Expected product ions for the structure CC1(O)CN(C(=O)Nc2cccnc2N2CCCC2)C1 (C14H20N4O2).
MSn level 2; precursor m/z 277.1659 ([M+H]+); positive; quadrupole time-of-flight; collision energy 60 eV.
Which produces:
**LARGE (>30%)** 120.057 [C6H6N3+], 148.051 [C7H6N3O+]
**MEDIUM (5-30%)** 91.030 [C5H3N2+], 93.045 [C5H5N2+], 103.030 [C6H3N2+], 119.025 [C6H3N2O+], 136.052 [C6H6N3O+], 188.083 [C10H10N3O+]
